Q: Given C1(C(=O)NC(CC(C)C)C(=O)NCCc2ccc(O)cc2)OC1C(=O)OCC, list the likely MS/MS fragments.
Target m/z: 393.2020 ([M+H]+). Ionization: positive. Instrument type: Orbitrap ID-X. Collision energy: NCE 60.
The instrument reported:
69.0696 (8), 71.0125 (14), 86.0962 (15), 89.0231 (15), 93.0697 (9), 103.0541 (5), 121.0646 (100), 211.0044 (5)
